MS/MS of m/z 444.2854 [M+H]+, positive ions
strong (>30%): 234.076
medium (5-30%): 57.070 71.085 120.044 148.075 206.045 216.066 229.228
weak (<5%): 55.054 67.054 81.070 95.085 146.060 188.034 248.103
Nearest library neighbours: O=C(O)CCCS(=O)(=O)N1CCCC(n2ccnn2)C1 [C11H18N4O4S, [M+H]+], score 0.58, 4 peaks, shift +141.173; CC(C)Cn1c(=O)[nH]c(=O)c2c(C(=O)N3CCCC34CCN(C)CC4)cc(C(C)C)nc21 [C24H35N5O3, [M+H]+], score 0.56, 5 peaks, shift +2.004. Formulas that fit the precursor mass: C25H37N3O4 (-0.6 ppm), C16H39FN7O4P (-0.9 ppm), C20H38ClN7O2 (+1.3 ppm), C18H43ClN5O3P (-2.4 ppm); 34 CHNOPSFCl formulas within 5 ppm. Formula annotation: C25H37N3O4. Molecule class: Quinolines and derivatives / Quinoline carboxamides. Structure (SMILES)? CCCCCCCCCCCCC(=O)NNC(=O)c1c(O)c2ccccc2n(CC)c1=O. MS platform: Orbitrap ID-X. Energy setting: 60% (normalized).
